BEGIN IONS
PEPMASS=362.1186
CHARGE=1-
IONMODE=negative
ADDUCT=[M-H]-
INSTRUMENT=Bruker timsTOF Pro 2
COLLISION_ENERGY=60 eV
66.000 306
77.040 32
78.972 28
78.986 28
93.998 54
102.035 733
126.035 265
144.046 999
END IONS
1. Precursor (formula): C17H20N3O4S-
2. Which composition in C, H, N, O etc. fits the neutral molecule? C17H21N3O4S
3. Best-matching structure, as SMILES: c1c(C(=O)N2CCCCC2CNS(C)(=O)=O)noc1-c1ccccc1
4. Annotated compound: N-{[1-(5-phenyl-1,2-oxazole-3-carbonyl)piperidin-2-yl]methyl}methanesulfonamide
